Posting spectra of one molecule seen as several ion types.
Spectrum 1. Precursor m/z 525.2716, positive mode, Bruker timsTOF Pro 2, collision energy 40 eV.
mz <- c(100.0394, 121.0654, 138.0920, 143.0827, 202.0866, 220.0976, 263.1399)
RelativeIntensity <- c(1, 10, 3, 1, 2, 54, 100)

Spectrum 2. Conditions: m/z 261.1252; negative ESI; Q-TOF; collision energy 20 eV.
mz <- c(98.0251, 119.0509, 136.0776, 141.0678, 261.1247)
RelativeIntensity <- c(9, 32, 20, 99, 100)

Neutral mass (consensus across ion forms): 262.1322 from 525.2716 as [2M+H]+; 262.1325 from 261.1252 as [M-H]-
Formula: C14H18N2O3
Fragments: from the [M-H]- precursor, 141.0678 C6H9N2O2-; 136.0776 C8H10NO-; 119.0509 C8H7O-; 98.0251 C4H4NO2-
Smiles: N(CCc1ccccc1O)C(=O)C1CC(=O)N(C)C1
